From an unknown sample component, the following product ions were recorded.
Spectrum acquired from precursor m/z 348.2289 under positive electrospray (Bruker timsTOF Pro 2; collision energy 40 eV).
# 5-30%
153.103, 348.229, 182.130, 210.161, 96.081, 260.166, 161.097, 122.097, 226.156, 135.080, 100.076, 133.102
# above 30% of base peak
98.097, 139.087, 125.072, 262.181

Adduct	[M+H]+
Formula	C19H29N3O3
Groups	alcohol, tertiary amine, urea, benzene ring, piperidine
Smiles	C1CN(CC(O)COc2ccc(C)cc2C)CCC1N1CCNC1=O
